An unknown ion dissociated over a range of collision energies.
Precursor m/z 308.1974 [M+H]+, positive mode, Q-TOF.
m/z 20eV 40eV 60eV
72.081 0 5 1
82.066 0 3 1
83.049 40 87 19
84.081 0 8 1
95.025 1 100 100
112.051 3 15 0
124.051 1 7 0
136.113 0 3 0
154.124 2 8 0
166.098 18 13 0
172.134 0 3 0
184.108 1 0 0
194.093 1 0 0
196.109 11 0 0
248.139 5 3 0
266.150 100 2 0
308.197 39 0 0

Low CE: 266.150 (C13H20N3O3+) most intense. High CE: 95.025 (C4H3N2O+) most intense.
1. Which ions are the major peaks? 266.150 C13H20N3O3+; 196.109 C9H14N3O2+; 166.098 C8H12N3O+; 95.025 C4H3N2O+; 83.049 C5H7O+
2. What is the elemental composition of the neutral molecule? C16H25N3O3
3. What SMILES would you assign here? c1cnn(C(C)C)c1C(=O)N1CC(CC)OC2(CCOC2)C1
